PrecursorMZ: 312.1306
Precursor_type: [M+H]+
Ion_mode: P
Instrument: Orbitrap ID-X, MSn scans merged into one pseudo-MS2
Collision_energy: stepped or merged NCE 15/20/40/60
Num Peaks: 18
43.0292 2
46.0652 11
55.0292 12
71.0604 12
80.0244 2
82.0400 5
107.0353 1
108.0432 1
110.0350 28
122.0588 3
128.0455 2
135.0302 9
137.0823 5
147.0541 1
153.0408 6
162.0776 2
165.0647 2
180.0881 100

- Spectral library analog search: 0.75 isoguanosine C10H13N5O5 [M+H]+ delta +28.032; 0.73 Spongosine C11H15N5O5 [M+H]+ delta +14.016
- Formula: C12H17N5O5
- To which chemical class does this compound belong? Purine nucleosides
- Structure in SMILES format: CN(C)c1nc(=O)c2ncn(C3OC(CO)C(O)C3O)c2[nH]1
- Which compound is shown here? N,N-Dimethylguanosine
- Reported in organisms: Lactobacillus acidophilus
